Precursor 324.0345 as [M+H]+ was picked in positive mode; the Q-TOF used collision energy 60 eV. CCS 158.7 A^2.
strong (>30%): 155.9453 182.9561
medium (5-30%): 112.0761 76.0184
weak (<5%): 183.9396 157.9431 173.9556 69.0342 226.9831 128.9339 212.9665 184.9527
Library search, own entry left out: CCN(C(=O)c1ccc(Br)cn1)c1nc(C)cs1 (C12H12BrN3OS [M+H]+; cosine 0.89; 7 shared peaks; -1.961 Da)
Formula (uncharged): C13H14BrN3O2
Label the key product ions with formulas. 183.9396 C6H3BrNO+, 182.9561 C6H4BrN2+, 155.9453 C5H3BrN+, 112.0761 C6H10NO+, 76.0184 C5H2N+
Substance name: 3-bromo-2-(3-cyclopropanecarbonylimidazolidine-1-carbonyl)pyridine
Write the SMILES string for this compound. O=C(c1ncccc1Br)N1CCN(C(=O)C2CC2)C1
